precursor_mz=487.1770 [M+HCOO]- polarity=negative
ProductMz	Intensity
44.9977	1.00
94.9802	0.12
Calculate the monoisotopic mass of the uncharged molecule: 442.1787. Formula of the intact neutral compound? C21H26N6O3S. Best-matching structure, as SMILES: COc1ccccc1S(=O)(=O)N1CCCN(c2ccc3nnc(C4CCC4)n3n2)CC1. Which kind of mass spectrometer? Orbitrap ID-X. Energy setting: 60% (normalized).
